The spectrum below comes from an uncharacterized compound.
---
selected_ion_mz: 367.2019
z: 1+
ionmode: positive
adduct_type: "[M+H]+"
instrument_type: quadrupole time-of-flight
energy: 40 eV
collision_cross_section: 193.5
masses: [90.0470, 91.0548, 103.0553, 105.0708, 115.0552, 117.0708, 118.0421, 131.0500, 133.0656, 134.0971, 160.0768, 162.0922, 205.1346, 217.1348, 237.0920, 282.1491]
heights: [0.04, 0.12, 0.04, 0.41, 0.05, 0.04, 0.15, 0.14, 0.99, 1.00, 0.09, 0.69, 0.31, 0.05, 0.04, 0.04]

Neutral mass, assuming [M+H]+: 367.2019 - 1.0073 = 366.1946 Da.
There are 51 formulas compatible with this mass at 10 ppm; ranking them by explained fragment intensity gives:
C17H27ClN6O +3.1 ppm, 100%
C15H23FN8O2 +5.0 ppm, 100%
C22H26N2O3 +0.8 ppm, 99%
C16H27N6O2P +3.6 ppm, 99%
C20H25F3N2O +7.4 ppm, 99%
Tie-break: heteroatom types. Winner C22H26N2O3 (+0.8 ppm, RDBE 11); runner-up C17H27ClN6O needs more element kinds.
With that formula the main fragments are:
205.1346 C12H17N2O+, loss of C10H10O2
162.0922 C10H12NO+, loss of C12H15NO2
160.0768 C10H10NO+, loss of C12H17NO2
134.0971 C9H12N+, loss of C13H15NO3
133.0656 C9H9O+, loss of C13H18N2O2
131.0500 C9H7O+, loss of C13H20N2O2
118.0421 C8H6O+, loss of C14H21N2O2
105.0708 C8H9+, loss of C14H18N2O3
91.0548 C7H7+, loss of C15H20N2O3; benzyl/tropylium
What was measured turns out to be CCN(Cc1ccc(C(=O)N(C)C)cc1)C(=O)C1OCCc2ccccc21, i.e. C22H26N2O3.
Alternative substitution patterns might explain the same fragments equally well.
